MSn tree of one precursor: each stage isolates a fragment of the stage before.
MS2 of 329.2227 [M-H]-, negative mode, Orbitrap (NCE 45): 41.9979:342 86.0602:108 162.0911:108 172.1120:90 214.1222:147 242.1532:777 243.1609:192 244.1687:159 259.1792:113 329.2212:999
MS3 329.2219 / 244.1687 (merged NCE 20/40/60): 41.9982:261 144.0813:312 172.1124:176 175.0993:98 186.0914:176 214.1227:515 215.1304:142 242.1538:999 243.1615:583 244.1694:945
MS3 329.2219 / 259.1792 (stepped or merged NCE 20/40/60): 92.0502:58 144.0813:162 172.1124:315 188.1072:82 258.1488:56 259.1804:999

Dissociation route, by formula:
C20H29N2O2-, minus C4H7NO gives C16H22NO-
Candidate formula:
C20H30N2O2
Predicted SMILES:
CC(C)NC(=O)C1(c2ccc(NC(=O)C(C)C)cc2)CCCCC1
